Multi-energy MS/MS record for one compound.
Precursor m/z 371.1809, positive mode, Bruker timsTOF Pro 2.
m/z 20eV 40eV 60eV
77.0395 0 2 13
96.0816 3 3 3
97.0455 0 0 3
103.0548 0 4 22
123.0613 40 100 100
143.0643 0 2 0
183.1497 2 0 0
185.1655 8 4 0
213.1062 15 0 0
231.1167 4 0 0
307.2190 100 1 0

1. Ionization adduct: [M+H]+
2. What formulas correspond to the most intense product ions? 123.0613 C8H8F+
3. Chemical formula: C18H27FN2O3S
4. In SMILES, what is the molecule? Cc1ccc(CS(=O)(=O)N2CCCC(CNC(=O)C(C)C)C2)c(F)c1
5. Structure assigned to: N-({1-[(2-fluoro-4-methylphenyl)methanesulfonyl]piperidin-3-yl}methyl)-2-methylpropanamide
